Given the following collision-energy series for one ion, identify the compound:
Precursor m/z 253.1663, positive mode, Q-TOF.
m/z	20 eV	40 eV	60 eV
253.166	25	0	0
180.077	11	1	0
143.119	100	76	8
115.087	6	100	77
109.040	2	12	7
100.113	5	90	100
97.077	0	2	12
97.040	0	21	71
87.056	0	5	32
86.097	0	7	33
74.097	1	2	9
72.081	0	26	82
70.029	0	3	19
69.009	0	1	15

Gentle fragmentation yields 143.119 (C7H15N2O+) as the main ion, while stronger fragmentation makes 100.113 (C6H14N+) the main ion.
ADDUCT: [M+H]+
FORMULA: C12H20N4O2
SMILES: CCN(CC)CCNC(=O)c1nc(C2CC2)no1
